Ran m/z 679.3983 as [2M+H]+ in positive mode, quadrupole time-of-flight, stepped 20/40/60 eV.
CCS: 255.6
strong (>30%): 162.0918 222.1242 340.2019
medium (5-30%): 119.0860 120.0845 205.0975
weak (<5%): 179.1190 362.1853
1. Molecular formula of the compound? C20H25N3O2
2. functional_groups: amide, urea, benzene ring
3. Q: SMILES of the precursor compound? CC(=O)Nc1cccc(C(C)NC(=O)NC(C)c2ccccc2C)c1
